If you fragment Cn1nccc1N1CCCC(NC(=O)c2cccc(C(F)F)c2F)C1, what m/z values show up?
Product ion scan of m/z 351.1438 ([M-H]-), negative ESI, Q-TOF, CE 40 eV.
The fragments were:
125.0202 [100%][C7H3F2-]  145.0270 [85%][C7H4F3-]  105.0150 [9%][C7H2F-]  85.0088 [2%]
CCS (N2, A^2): 183.4
